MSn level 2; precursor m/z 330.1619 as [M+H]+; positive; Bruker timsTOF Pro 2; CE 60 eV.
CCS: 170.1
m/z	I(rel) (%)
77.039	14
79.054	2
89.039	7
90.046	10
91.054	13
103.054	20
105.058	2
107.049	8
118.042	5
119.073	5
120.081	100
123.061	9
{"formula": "C18H20FN3O2", "smiles": "CNC(=O)c1ccc(CNC(=O)NCCc2ccc(F)cc2)cc1"}
